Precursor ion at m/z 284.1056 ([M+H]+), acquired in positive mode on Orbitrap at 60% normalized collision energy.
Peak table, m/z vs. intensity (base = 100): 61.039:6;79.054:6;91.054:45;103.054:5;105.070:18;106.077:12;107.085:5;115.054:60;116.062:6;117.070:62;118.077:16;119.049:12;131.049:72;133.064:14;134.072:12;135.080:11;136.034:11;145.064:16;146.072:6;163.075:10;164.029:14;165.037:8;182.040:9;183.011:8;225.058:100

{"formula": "C12H17N3O3S", "smiles": "CC(C)c1ccc(C(=O)N=C(N)N)cc1S(C)(=O)=O", "name": "N-carbamimidoyl-3-methylsulfonyl-4-propan-2-ylbenzamide"}
